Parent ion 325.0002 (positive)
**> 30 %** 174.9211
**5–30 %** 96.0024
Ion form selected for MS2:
[M+H]+
Elemental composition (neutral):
C13H13BrN2OS
Which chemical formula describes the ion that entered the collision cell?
C13H14BrN2OS+
Which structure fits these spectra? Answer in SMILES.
c1cnccc1OC1CN(Cc2ccc(Br)s2)C1
Instrument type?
Orbitrap ID-X
Collision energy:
NCE 60
